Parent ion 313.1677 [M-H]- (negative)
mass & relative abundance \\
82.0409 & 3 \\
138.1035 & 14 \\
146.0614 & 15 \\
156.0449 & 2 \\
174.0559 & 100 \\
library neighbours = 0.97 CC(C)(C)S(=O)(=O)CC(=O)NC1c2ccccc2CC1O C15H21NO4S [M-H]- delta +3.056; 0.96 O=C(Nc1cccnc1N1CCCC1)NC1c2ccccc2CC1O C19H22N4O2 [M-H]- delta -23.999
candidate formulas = C8H24FN8O2P (+1.9 ppm), C17H22N4O2 (+2.2 ppm), C9H26N6O4S (+4.3 ppm), C11H24F2N4O4 (-5.0 ppm), C10H27N4O5P (+9.8 ppm); 27 CHNOPSFCl formulas within 10 ppm
formula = C17H22N4O2
smiles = c1(NC(=O)NC2c3ccccc3CC2O)ccnn1CCCC
instrument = Bruker timsTOF Pro 2
collision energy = 20 eV
ccs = 178.4
